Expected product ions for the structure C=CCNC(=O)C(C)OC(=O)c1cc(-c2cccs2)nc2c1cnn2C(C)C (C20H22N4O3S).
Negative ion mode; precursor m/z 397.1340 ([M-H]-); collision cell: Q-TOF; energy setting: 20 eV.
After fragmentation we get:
strong (>30%): 286.065 [C14H12N3O2S-] 242.076 [C13H12N3S-] 154.051 [C7H8NO3-]
medium (5-30%): 314.097 [C16H16N3O2S-]
weak (<5%): 397.133 [C20H21N4O3S-]
